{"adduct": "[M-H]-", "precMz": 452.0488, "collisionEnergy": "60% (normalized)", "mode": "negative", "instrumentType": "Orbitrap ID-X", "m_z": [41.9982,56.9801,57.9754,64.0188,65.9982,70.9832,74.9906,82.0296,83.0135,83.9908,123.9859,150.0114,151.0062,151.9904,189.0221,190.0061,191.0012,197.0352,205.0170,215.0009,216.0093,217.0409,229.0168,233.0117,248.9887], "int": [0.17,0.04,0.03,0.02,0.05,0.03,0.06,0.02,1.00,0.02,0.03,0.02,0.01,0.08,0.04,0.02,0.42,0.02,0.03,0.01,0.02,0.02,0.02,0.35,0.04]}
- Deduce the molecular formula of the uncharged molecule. C19H17ClFN3O5S
- Compound: Flucloxacillin
- Any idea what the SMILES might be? Cc1onc(-c2c(F)cccc2Cl)c1C(=O)NC1C(=O)N2C1SC(C)(C)C2C(=O)O
